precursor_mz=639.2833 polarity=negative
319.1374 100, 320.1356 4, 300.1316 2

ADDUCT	[2M-H]-
FORMULA	C16H18F2N4O
INSTRUMENT	Bruker timsTOF Pro 2
COLLISION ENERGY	20 eV
CCS	243.0
